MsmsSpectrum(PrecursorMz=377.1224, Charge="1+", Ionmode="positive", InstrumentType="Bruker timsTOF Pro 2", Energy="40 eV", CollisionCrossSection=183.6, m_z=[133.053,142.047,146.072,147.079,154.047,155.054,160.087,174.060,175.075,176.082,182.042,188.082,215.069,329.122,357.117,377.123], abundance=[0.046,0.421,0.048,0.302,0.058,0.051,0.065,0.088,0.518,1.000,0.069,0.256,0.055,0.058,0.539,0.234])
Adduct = [M+H]+
Candidate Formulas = C18H15F3N4O2 (+1.1 ppm), C16H20N6OS2 (+3.0 ppm), C14H23F3O6S (-4.3 ppm), C23H20O3S (+4.8 ppm), C16H25Cl2F3O2 (-8.6 ppm); 130 CHNOPSFCl formulas within 10 ppm
Formula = C18H15F3N4O2
Precursor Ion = C18H16F3N4O2+
Fragments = 357.117 C18H15F2N4O2+; 188.082 C10H10N3O+; 176.082 C9H10N3O+; 160.087 C9H10N3+; 142.047 C7H6F2N+
Neutral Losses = FH (hydrogen fluoride) to 357.117
Groups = amide, benzene ring, trifluoromethyl
Smiles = Cn1ncnc1-c1ccc(OCC(=O)Nc2cccc(C(F)(F)F)c2)cc1
